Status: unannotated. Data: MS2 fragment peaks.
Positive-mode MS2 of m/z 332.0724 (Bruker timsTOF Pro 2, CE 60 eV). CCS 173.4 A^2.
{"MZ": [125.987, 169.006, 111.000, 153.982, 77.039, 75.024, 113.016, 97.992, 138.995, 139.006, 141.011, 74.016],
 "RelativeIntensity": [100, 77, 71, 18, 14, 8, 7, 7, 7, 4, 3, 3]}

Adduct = [M+H]+
Neutral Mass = 331.0645
Precursor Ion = C14H19ClNO4S+
Fragments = 169.006 C8H6ClO2+, 153.982 C7H3ClO2+, 141.011 C7H6ClO+, 138.995 C7H4ClO+, 113.016 C6H6Cl+, 111.000 C6H4Cl+, 77.039 C6H5+, 75.024 C6H3+
Diagnostic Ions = 77.039 = phenyl
Formula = C14H18ClNO4S
Rdbe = 6
Groups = amide; methoxy; benzene ring; aryl chloride
Smiles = c1(Cl)ccc(C(=O)NCC2(CS(C)(=O)=O)CC2)c(OC)c1
